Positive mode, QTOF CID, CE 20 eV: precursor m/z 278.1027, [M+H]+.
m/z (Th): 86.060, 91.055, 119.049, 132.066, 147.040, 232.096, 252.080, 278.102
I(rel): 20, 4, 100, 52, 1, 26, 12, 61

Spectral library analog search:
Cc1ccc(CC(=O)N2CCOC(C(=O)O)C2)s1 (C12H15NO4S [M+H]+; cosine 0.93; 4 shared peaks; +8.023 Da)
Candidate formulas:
C10H11F4N5 (+1.3 ppm), C14H15NO5 (+1.4 ppm), C8H16N5O4P (+5.2 ppm); 21 CHNOPSFCl formulas within 10 ppm
Which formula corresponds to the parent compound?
C14H15NO5
Can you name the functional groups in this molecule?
carboxylic acid, amide, benzene ring, morpholine
Structure, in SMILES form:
O=C(O)C1CN(C(=O)C2COc3ccccc32)CCO1
Compound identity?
4-(2,3-dihydro-1-benzofuran-3-carbonyl)morpholine-2-carboxylic acid
